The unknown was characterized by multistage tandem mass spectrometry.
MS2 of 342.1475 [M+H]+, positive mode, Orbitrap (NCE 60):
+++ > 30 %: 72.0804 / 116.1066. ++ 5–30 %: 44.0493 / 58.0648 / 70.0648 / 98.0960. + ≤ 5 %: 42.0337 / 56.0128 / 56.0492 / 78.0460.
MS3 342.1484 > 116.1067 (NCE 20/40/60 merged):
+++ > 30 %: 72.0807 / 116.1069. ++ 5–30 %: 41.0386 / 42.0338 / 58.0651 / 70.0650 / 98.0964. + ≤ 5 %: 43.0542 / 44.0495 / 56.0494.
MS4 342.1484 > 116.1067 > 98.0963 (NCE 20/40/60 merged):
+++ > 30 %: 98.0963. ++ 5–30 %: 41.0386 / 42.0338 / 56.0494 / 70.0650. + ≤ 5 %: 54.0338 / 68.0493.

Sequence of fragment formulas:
C15H24N3O4S+ -(C9H10N2O3S)-> C6H14NO+ -(H2O)-> C6H12N+
{"formula": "C15H23N3O4S", "smiles": "CC1CN(C(=O)NCc2cccc(NS(C)(=O)=O)c2)CCCO1"}
